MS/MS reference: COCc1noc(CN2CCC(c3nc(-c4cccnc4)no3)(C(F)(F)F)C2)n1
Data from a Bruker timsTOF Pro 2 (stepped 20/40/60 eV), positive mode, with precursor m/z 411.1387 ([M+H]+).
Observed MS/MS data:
297.097 999 C13H12F3N4O+
132.056 671
411.139 172 C17H18F3N6O3+
150.053 126 C6H7F3N+
78.035 95
121.040 30
242.054 20 C10H7F3N3O+
